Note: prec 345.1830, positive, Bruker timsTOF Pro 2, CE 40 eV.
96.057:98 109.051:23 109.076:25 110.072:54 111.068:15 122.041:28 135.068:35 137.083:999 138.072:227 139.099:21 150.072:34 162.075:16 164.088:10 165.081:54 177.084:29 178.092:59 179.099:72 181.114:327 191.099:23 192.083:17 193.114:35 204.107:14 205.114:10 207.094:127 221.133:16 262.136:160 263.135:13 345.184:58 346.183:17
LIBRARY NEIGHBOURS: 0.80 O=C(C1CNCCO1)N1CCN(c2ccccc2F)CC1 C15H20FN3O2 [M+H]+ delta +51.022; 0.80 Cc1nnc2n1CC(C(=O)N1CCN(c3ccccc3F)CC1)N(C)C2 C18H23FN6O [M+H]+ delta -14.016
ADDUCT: [M+H]+
FORMULA: C17H21FN6O
NAME: 1-(2-fluorophenyl)-4-{3-methyl-5H,6H,7H,8H-[1,2,4]triazolo[4,3-a]pyrazine-6-carbonyl}piperazine
SMILES: Cc1nnc2n1CC(C(=O)N1CCN(c3ccccc3F)CC1)NC2
